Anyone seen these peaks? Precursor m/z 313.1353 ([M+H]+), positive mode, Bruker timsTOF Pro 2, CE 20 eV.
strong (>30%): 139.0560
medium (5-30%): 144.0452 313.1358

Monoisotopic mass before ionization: 312.1274. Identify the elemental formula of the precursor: C18H18FN2O2+. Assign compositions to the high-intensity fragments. 139.0560 C8H8FO+. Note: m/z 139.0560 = C8H8FO+. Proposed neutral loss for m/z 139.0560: C10H10N2O. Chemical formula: C18H17FN2O2. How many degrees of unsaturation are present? 11. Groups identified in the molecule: amide; methoxy; benzene ring; indole; aryl fluoride. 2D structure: COc1ccc(CN(C)C(=O)c2c[nH]c3ccccc23)cc1F.
